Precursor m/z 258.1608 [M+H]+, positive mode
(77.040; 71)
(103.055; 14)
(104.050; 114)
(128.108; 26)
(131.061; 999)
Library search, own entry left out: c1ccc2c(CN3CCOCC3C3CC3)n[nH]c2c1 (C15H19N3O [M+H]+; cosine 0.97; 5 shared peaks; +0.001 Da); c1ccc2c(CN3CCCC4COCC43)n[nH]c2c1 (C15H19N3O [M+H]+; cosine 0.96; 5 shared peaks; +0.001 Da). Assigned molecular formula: C15H19N3O. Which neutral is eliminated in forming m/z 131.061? C7H13NO. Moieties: tertiary amine; benzene ring; morpholine; pyrazole. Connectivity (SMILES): c12ccccc1[nH]nc2CN1CCOCC12CCC2. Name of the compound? 5-[(1H-indazol-3-yl)methyl]-8-oxa-5-azaspiro[3.5]nonane. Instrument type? Bruker timsTOF Pro 2. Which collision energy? 40 eV. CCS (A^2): 160.7.
